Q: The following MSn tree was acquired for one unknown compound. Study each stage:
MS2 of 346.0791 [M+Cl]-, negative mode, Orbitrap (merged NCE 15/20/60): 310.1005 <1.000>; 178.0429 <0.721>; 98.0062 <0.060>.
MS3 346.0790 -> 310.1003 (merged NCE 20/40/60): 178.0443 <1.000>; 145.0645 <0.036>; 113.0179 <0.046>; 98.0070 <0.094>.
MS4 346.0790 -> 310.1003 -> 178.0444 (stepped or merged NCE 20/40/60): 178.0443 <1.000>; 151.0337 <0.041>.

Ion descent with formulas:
C17H17ClN3OS- -(ClH)-> C17H16N3OS- -(C9H8O)-> C8H8N3S-
Question: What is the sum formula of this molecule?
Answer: C17H17N3OS
Question: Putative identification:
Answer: N-[2-METHYL-5-(1H-PYRAZOL-5-YL)THIOPHEN-3-YL]-3-PHENYLPROPANAMIDE
Question: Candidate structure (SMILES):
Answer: Cc1sc(-c2ccn[nH]2)cc1NC(=O)CCc1ccccc1
